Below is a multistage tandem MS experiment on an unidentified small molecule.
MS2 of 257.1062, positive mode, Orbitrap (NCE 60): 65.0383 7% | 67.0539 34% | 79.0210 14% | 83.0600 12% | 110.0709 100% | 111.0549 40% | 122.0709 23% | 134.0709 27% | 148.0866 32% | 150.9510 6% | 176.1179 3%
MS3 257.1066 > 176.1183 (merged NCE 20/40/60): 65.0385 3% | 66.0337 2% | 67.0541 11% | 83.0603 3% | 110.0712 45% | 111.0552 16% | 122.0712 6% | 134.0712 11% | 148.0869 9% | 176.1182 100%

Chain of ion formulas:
C10H17N4O2S+ -(H3NO2S)-> C10H14N3+
- So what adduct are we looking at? [M+H]+
- Give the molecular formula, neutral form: C10H16N4O2S
- Resolved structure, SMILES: Cc1cnc(NCC2(S(N)(=O)=O)CCC2)nc1
